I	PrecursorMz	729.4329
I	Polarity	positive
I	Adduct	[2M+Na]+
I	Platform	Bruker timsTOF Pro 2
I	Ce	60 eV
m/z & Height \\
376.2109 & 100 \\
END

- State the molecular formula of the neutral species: C20H27N5O
- Total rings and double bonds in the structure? 10
